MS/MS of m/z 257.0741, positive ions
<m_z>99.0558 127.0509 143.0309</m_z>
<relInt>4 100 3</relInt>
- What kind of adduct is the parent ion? [M+H]+
- Based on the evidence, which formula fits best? C11H10F2N2O3
- functional_groups: amide, imide, urea, benzene ring, aryl fluoride
- Deduced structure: C1CN(C(=O)COc2ccc(F)cc2F)C(=O)N1
- Library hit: 1-[2-(2,4-difluorophenoxy)acetyl]imidazolidin-2-one
- MS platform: Bruker timsTOF Pro 2
- Collision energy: 20 eV
- CCS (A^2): 151.5
